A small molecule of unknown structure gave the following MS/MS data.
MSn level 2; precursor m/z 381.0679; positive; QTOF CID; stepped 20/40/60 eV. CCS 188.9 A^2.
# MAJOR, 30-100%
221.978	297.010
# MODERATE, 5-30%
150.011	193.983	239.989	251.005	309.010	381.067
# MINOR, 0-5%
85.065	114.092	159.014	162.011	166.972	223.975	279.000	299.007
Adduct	[M+H]+
Formula	C17H17ClN2O4S
Smiles	N(CC(=O)O)(C(=O)c1csc(-c2ccc(Cl)cc2)n1)C1CCOCC1
